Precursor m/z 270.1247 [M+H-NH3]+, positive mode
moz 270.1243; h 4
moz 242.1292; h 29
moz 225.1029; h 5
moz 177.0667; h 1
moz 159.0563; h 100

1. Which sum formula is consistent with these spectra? C15H18N4O2
2. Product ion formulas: 242.1292 C14H16N3O+; 225.1029 C14H13N2O+; 159.0563 C9H7N2O+
3. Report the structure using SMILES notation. Cc1cc(C(=O)N2CCCCC2C(N)=O)c2n[nH]cc2c1
4. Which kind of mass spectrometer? Bruker timsTOF Pro 2
5. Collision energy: 20 eV
6. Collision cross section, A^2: 163.8
